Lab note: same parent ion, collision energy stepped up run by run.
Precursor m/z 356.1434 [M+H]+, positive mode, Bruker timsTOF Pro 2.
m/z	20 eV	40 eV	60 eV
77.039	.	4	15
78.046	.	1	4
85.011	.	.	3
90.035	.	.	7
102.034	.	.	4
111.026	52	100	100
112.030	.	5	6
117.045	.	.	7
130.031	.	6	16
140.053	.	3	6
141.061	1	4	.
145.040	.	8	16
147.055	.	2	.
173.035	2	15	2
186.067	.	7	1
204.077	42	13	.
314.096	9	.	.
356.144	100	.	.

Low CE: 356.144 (C19H22N3O2S+) most intense. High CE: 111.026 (C6H7S+) most intense.
fragments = 204.077 C10H10N3O2+, 173.035 C9H5N2O2+, 145.040 C8H5N2O+, 111.026 C6H7S+, 77.039 C6H5+
formula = C19H21N3O2S
smiles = n1(C(C)C)nc(C(=O)N(C)C(C)c2cccs2)c2ccccc2c1=O
